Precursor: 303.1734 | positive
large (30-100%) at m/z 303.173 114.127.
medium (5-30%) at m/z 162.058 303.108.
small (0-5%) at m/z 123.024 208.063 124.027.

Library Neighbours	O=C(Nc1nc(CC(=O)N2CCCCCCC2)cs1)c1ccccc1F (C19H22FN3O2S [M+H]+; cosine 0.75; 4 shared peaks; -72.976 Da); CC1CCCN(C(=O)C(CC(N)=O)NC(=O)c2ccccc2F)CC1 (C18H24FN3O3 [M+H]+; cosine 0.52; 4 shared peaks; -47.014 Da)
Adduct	[M+H]+
Candidate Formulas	C14H26N2O3S (-1.0 ppm), C17H22F4 (+1.2 ppm), C14H24ClFN4 (-4.1 ppm); 10 CHNOPSFCl formulas within 5 ppm
Formula	C14H26N2O3S
Smiles	CC1CC(C)CN(C(=O)C2CCCN(S(C)(=O)=O)C2)C1
Instrument	Orbitrap ID-X
Collision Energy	20% (normalized)
